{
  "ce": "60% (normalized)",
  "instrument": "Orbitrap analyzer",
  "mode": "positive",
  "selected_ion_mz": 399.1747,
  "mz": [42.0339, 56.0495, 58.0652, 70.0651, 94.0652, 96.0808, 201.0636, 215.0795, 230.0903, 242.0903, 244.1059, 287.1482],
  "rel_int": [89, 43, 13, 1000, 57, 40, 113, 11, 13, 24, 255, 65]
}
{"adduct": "[M+H]+", "neutral_mass": "398.1678", "candidate_formulas": "C15H26N8OS2 (+0.8 ppm), C17H21F3N6O2 (-1.0 ppm), C13H31N6O2PS2 (-3.3 ppm); 62 CHNOPSFCl formulas within 5 ppm", "formula": "C17H21F3N6O2", "fragments": "244.1059 C11H13F3N3+; 201.0636 C9H8F3N2+; 70.0651 C4H8N+", "smiles": "O=C(CN1CCC(c2nc(C(F)(F)F)n3c2CNCC3)CC1)Nc1ccon1"}
